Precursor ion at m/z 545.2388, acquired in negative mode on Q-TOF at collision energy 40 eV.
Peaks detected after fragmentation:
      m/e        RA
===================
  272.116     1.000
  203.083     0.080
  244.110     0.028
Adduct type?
[2M-H]-
What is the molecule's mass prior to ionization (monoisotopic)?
273.1226
Molecular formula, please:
C13H15N5O2
Fragment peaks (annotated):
272.116 C13H14N5O2-; 203.083 C11H11N2O2-
Structural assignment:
O=C(c1cncc(O)c1)N1CCCC1Cn1ccnn1
